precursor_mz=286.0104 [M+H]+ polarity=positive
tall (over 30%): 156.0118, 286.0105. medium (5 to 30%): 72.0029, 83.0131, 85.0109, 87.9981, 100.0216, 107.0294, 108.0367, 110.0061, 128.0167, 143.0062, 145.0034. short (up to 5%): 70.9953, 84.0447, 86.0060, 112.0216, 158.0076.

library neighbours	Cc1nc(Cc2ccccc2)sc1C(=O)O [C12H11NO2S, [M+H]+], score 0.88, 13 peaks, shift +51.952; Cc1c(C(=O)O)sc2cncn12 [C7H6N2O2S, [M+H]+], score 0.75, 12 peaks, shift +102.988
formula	C12H9ClFNO2S
smiles	Cc1nc(Cc2ccc(F)cc2Cl)sc1C(=O)O
instrument	Bruker timsTOF Pro 2
collision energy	stepped 20/40/60 eV
ccs	157.9
